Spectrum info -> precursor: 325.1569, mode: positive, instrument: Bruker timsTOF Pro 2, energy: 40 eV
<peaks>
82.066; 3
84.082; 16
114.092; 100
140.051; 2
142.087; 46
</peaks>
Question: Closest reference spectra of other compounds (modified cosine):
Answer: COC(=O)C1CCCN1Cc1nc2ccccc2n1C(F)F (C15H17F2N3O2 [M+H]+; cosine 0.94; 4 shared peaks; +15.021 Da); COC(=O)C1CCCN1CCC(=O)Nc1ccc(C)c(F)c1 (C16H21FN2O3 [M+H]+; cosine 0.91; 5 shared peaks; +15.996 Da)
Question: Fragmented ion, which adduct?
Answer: [M+H]+
Question: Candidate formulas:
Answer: C16H21FN2O4 (+3.4 ppm), C9H24N8OS2 (-5.6 ppm), C10H22FN6O3P (+6.5 ppm), C15H29ClO3S (-9.2 ppm); 43 CHNOPSFCl formulas within 10 ppm
Question: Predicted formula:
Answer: C16H21FN2O4
Question: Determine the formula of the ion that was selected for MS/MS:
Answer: C16H22FN2O4+
Question: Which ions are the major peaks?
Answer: 142.087 C7H12NO2+, 114.092 C6H12NO+, 84.082 C5H10N+
Question: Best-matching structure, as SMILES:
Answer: COC(=O)C1CCCN1CCC(=O)Nc1ccc(OC)c(F)c1
